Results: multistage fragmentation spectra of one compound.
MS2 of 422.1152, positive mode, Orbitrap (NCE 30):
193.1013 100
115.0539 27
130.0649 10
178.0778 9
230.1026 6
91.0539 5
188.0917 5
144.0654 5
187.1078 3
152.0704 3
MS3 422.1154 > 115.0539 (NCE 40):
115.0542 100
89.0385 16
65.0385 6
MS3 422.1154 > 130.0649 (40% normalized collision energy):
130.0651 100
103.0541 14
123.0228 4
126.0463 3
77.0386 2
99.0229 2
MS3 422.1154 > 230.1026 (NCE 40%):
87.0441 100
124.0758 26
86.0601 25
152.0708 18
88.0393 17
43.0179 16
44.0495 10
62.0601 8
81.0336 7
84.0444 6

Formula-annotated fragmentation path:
C20H19F3N3O2S+ -(C11H12F3N3O2S)-> C9H7+
C20H19F3N3O2S+ -(C11H11F3N2O2S)-> C9H8N+
Adduct	[M+H]+
Formula	C20H18F3N3O2S
Smiles	Cn1cc(S(=O)(=O)N2Cc3ccccc3C(c3ccccc3)C2)c(C(F)(F)F)n1
